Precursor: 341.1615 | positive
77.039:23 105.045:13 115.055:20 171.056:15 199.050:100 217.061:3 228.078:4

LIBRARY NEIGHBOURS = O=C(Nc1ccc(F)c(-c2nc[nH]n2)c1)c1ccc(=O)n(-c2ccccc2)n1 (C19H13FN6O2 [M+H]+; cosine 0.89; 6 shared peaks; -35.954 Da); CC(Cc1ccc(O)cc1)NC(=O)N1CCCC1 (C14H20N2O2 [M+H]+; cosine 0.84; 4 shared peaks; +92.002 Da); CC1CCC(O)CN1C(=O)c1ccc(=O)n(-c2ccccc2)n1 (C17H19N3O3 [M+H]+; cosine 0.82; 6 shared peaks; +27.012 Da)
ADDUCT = [M+H]+
CANDIDATE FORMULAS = C18H20N4O3 (+2.0 ppm), C14H24F3N2O2P (+4.3 ppm), C11H17FN10O2 (+6.5 ppm), C11H25FN6OS2 (+7.9 ppm); 50 CHNOPSFCl formulas within 10 ppm
FORMULA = C18H20N4O3
DIAGNOSTIC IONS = 77.039 = phenyl
SMILES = NC(=O)CN(C(=O)c1ccc(=O)n(-c2ccccc2)n1)C1CCCC1
INSTRUMENT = Bruker timsTOF Pro 2
COLLISION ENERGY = 40 eV
CCS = 261.0
